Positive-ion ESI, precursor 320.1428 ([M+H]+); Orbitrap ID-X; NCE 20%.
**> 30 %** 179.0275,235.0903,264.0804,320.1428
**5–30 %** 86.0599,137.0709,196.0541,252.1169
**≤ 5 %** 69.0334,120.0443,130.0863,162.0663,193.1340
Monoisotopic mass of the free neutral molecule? 319.1354
Precursor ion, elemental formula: C16H22N3O2S+
Assigned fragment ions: 264.0804 C12H14N3O2S+; 235.0903 C12H15N2OS+; 179.0275 C8H7N2OS+
Determine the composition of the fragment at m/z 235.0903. C12H15N2OS+
What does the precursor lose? C4H8 (butene) to 264.0804
Assigned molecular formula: C16H21N3O2S
Unsaturation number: 8
Contained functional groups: amide; aniline nitrogen; benzene ring
Structural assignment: CC(C)(C)NC(=O)c1ccc(NC(=S)NC(=O)C2CC2)cc1
